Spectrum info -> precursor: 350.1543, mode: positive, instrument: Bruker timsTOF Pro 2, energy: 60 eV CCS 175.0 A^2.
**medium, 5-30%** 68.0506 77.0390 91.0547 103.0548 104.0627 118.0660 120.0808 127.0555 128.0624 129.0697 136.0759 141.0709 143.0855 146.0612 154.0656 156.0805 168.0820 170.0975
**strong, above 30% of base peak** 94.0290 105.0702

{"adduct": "[M+H]+", "formula": "C17H23N3O3S", "smiles": "CNS(=O)(=O)Cc1cccc(CNC(=O)c2cccn2C(C)C)c1", "name": "N-({3-[(methylsulfamoyl)methyl]phenyl}methyl)-1-(propan-2-yl)-1H-pyrrole-2-carboxamide"}
